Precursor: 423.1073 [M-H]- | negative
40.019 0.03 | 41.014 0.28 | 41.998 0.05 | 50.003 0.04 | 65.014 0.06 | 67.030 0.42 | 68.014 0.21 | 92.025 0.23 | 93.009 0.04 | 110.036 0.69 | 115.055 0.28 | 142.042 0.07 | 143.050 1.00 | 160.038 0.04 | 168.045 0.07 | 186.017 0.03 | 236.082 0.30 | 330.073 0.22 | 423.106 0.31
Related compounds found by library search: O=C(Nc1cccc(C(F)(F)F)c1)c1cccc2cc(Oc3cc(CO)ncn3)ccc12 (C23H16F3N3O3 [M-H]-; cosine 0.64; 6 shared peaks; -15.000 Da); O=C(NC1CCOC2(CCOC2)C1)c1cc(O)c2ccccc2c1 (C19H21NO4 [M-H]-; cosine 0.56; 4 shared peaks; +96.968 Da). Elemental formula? C22H15F3N4O2. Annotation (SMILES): Nc1nccc(Oc2ccc3c(C(=O)Nc4cccc(C(F)(F)F)c4)cccc3c2)n1. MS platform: Orbitrap ID-X, MSn scans merged into one pseudo-MS2. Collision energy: merged NCE 20/40/45/60.
